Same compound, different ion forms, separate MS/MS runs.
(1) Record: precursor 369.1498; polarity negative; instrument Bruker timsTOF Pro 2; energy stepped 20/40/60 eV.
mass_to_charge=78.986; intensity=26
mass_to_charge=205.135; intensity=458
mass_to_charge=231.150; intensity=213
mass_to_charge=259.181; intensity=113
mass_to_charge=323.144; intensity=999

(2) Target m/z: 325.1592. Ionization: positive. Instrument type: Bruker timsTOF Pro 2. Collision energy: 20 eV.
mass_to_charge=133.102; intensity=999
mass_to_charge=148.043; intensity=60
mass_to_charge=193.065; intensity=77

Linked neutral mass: 324.1516 from 369.1498 as [M+HCOO]-; 324.1519 from 325.1592 as [M+H]+
Question: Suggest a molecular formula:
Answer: C16H24N2O3S
Question: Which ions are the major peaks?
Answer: from the [M+HCOO]- precursor, 323.144 C16H23N2O3S-, 259.181 C16H23N2O-, 231.150 C14H19N2O-, 205.135 C12H17N2O-
Question: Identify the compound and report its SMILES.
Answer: Cc1cc(C)cc(C(C)NC(=O)CN2CCS(=O)(=O)CC2)c1
